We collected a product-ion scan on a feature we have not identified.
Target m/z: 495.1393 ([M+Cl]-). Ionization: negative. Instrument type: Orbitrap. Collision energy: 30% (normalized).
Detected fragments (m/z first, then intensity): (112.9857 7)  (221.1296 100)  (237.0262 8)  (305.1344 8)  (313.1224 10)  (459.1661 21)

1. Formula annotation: C23H29ClN4O2S
2. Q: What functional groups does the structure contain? amide, pyridine, thiophene, aryl chloride
3. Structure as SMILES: Cc1ncc(Cl)cc1NCc1ccc(C(=O)NC(CC2CCCC2)C(=O)NC2CC2)s1
